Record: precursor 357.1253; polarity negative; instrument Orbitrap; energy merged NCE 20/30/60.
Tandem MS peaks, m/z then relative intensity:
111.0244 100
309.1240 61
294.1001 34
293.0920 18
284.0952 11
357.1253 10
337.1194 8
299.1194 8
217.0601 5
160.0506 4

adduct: [M-H]-
formula: C19H19FN2O4
smiles: COc1ccc(NC(=O)COc2ccccc2F)cc1N1CCCC1=O
name: 2-(2-fluorophenoxy)-N-[4-methoxy-3-(2-oxopyrrolidin-1-yl)phenyl]acetamide
